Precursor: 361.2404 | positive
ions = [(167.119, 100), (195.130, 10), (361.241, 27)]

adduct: [M+H]+
neutral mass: 360.2325
candidate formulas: C22H33ClN2 (-0.3 ppm), C17H30F2N4O2 (-1.6 ppm), C20H29FN4O (+1.6 ppm), C15H32N6O2S (+6.6 ppm), C19H37ClN2S (-9.6 ppm); 24 CHNOPSFCl formulas within 10 ppm
formula: C20H29FN4O
smiles: C1C(CNC(=O)N2CCC(Nc3ccc(F)cc3)CC2)CCN1C1CC1
instrument: Bruker timsTOF Pro 2
collision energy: 20 eV
ccs: 195.0
